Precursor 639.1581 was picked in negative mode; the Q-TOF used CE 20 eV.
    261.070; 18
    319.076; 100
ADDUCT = [2M-H]-
NEUTRAL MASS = 320.0831
FORMULA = C15H16N2O4S
PRECURSOR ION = C30H31N4O8S2-
SMILES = CCN(C(=O)c1ccc(OCC(=O)O)cc1)c1nc(C)cs1
NAME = 2-{4-[ethyl(4-methyl-1,3-thiazol-2-yl)carbamoyl]phenoxy}acetic acid
